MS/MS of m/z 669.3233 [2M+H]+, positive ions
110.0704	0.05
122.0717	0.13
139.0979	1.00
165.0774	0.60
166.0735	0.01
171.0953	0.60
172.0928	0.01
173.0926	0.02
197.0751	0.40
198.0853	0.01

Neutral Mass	334.1576
Formula	C15H22N6OS
Fragments	171.0953 C8H15N2S+, 165.0774 C7H9N4O+, 139.0979 C6H11N4+, 122.0717 C6H8N3+, 110.0704 C5H8N3+
Groups	urea, thiazole
Smiles	CCCc1nc(NC(=O)NCc2nnc3n2CCC3)sc1CC
Instrument	Bruker timsTOF Pro 2
Collision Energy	60 eV
Ccs	270.9
